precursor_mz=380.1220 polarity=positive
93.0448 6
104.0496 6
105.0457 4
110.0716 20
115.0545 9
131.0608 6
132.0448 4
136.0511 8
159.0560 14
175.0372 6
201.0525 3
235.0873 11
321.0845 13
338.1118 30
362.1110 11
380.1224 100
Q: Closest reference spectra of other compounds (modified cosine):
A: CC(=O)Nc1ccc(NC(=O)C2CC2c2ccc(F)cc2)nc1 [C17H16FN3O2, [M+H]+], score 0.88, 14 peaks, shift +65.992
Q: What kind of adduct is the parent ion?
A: [M+H]+
Q: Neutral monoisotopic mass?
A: 379.1144
Q: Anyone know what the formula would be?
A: C18H16F3N3O3
Q: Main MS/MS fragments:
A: 338.1118 C16H15F3N3O2+; 321.0845 C16H12F3N2O2+; 110.0716 C5H8N3+
Q: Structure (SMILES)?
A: CC(=O)Nc1ccc(NC(=O)C2CC2c2ccc(OC(F)(F)F)cc2)nc1
Q: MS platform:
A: Bruker timsTOF Pro 2
Q: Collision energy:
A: 20/40/60 eV combined
Q: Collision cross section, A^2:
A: 198.8
